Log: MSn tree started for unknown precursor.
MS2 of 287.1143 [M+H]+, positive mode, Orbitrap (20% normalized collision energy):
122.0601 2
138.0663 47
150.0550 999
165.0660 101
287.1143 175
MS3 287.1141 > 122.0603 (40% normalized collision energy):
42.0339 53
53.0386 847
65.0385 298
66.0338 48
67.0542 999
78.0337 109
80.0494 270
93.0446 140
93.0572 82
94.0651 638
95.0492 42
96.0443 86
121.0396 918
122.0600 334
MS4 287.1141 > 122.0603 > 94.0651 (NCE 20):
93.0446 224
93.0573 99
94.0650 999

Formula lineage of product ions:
C14H15N4O3+ -(C7H7N3O2)-> C7H8NO+ -(CO)-> C6H8N+
{"formula": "C14H14N4O3", "name": "Pyridoxal isonicotinoyl hydrazone", "smiles": "c1(C(=O)NN=Cc2c(CO)cnc(C)c2O)ccncc1"}
